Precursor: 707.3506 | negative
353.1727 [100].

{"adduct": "[2M-H]-", "neutral_mass": "354.1804", "formula": "C18H22N6O2", "precursor_ion": "C36H43N12O4-", "fragments": "353.1727 C18H21N6O2-", "instrument": "Bruker timsTOF Pro 2", "collision_energy": "20 eV", "ccs": "262.5"}
